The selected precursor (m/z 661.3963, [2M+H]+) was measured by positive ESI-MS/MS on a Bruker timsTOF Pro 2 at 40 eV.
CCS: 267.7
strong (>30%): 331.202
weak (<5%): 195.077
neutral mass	330.1943
fragments	331.202 C19H27N2O3+; 195.077 C9H11N2O3+
formula	C19H26N2O3
groups	amide; benzene ring
smiles	NC(=O)COc1ccc(C(=O)NC2CCC3CCCCC3C2)cc1
name	4-(carbamoylmethoxy)-N-(decahydronaphthalen-2-yl)benzamide
